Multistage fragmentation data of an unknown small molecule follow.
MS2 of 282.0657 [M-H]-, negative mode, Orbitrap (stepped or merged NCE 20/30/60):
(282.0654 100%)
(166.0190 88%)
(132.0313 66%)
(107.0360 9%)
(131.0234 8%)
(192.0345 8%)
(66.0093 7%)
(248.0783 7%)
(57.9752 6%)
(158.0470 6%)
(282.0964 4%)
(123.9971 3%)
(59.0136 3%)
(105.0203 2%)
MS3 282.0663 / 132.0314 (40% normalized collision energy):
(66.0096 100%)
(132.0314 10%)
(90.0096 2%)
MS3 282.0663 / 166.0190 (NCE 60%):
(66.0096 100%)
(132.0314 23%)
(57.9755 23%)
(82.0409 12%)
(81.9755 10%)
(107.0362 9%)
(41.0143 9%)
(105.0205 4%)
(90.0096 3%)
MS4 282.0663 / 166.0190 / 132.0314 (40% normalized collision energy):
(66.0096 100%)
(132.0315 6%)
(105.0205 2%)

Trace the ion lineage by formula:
C10H12N5O3S-, minus C5H10O3S gives C5H2N5-
C10H12N5O3S-, minus C5H8O3 gives C5H4N5S-, minus H2S gives C5H2N5-
{"formula": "C10H13N5O3S", "smiles": "Nc1nc(S)c2ncn(C3CC(O)C(CO)O3)c2n1"}
